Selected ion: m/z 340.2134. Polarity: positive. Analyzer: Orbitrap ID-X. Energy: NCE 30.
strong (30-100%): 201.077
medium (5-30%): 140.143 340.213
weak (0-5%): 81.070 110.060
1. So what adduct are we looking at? [M+H]+
2. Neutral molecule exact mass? 339.2059
3. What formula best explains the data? C19H25N5O
4. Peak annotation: 201.077 C10H9N4O+; 140.143 C9H18N+; 110.060 C6H8NO+
5. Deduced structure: CC1CCN(C(=O)Nc2cnn(Cc3ccccn3)c2)CC12CCC2
